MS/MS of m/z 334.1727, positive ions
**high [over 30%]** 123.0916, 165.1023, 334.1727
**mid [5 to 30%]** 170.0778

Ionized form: [M+H]+
Which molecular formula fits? C18H21F2N3O
Exercise: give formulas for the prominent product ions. 170.0778 C9H10F2N+, 165.1023 C9H13N2O+, 123.0916 C7H11N2+
Enter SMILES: Cc1n[nH]c(C)c1C(C)CC(=O)N1CCc2c(F)ccc(F)c2C1
Instrument: Orbitrap ID-X
CE: NCE 20
